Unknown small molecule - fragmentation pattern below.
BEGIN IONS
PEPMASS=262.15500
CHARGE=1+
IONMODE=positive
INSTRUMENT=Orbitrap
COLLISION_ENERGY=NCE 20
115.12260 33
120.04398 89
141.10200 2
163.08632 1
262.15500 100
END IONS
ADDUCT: [M+H]+
FORMULA: C14H19N3O2
RDBE: 7
GROUPS: amide, lactam, pyridine, piperazine
SMILES: CCCC1C(=O)NCCN1C(=O)Cc1ccncc1
